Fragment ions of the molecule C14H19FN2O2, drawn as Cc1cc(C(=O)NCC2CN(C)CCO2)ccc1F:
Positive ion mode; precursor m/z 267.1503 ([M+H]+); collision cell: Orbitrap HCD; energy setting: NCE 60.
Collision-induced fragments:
**STRONG (over 30%)** 109.044 [C7H6F+] 137.039 [C8H6FO+]
**MEDIUM (5 to 30%)** 70.065 [C4H8N+] 83.029 114.091 [C6H12NO+] 127.055 137.051
**WEAK (up to 5%)** 44.049 [C2H6N+] 45.033 [C2H5O+] 58.065 [C3H8N+] 86.096 [C5H12N+] 123.060 146.060 [C9H8NO+]
